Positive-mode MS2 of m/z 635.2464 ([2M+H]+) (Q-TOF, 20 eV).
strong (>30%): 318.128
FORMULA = C16H19N3O2S
